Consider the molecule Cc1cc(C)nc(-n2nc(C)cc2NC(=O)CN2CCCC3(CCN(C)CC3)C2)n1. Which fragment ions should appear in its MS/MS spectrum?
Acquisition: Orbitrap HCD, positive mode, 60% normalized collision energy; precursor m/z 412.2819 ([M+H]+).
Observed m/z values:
44.049 25
58.065 11
70.065 10
79.054 7
93.070 8
94.065 6
107.086 6
110.096 8
122.096 8
124.112 48
136.112 44
138.128 51
150.128 100
152.144 9
169.076 6
178.123 34
181.170 62
204.125 35
216.125 7
244.120 6
